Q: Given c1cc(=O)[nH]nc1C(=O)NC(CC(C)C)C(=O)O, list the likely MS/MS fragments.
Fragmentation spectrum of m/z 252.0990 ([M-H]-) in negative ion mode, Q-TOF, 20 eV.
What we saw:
165.1033 100
125.0357 50
124.0283 26
151.0387 15
252.0990 14
208.1093 13
108.0081 5
191.0813 4
98.0235 3
95.0249 3
122.0483 2
Ion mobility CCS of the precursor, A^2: 162.4
